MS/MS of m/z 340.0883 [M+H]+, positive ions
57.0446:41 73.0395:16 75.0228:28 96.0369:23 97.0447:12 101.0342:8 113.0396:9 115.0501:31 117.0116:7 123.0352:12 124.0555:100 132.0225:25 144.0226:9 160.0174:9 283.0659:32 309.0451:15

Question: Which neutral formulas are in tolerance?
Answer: C15H18ClN3O2S (+0.6 ppm), C12H22Cl2F3NS (+2.4 ppm), C13H14FN5O3S (+2.6 ppm), C9H19F2NO8S (+3.2 ppm), C11H16F3N5S2 (+3.2 ppm); 48 CHNOPSFCl formulas within 5 ppm
Question: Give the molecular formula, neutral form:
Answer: C13H14FN5O3S
Question: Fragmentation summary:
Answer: 283.0659 C11H12FN4O2S+; 132.0225 C3H6N3OS+; 124.0555 C7H7FN+; 115.0501 C4H7N2O2+; 96.0369 C6H5F+; 75.0228 C6H3+; 73.0395 C2H5N2O+; 57.0446 C2H5N2+
Question: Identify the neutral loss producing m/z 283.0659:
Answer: C2H3NO
Question: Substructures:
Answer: amide; imide; aniline nitrogen; urea; thioether; benzene ring; aryl fluoride
Question: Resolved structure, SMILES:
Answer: c1cc(F)ccc1NCc1nnc(SCC(=O)NC(=O)NC)o1
Question: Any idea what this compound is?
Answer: N-[({5-[(4-fluoroanilino)methyl]-1,3,4-oxadiazol-2-yl}sulfanyl)acetyl]-N'-methylurea
Question: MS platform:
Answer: Orbitrap ID-X, MSn scans merged into one pseudo-MS2
Question: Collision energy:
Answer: merged NCE 15/20/40/60
